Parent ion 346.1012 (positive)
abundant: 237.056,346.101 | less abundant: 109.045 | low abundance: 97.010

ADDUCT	[M+H]+
FORMULA	C17H16FN3O2S
FRAGMENTS	237.056 C10H11N3O2S+, 109.045 C7H6F+
DIAGNOSTIC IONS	109.045 = fluorobenzyl
SMILES	O=c1c2c(SCc3ccccc3F)c(C)cnc2n(C)c(=O)n1C
INSTRUMENT	Orbitrap ID-X
COLLISION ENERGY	NCE 20%
